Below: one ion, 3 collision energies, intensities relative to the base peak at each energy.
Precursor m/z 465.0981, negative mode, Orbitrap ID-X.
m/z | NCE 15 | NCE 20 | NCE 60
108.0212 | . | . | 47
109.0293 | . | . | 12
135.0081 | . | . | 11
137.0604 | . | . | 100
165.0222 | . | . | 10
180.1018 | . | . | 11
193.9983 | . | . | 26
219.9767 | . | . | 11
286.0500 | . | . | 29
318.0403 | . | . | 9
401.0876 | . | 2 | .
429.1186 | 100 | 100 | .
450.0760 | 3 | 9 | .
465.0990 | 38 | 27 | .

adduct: [M+Cl]-
fragments: 193.9983 C7H4ClF3N-; 137.0604 C8H9O2-
formula: C20H22ClF3N2O3
smiles: CCOc1cccc(OCCN(C)C)c1C(=O)Nc1ccc(Cl)c(C(F)(F)F)c1
